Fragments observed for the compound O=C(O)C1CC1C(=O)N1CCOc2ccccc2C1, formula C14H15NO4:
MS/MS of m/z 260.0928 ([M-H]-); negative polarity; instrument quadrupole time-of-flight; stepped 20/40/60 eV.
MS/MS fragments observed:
+++ (above 30% of base peak) | 110.062 [C6H8NO-],154.051 [C7H8NO3-]
++ (5-30%) | 83.051 [C5H7O-]
